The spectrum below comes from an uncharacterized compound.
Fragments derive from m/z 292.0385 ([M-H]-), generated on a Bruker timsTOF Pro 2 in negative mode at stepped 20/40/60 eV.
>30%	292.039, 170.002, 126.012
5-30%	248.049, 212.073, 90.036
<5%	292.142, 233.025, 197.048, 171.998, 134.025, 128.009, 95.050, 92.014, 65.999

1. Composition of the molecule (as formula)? C14H12ClNO4
2. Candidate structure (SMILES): Cc1cc(C(=O)Nc2ccc(C(=O)O)c(Cl)c2)c(C)o1
3. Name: 2-chloro-4-(2,5-dimethylfuran-3-amido)benzoic acid
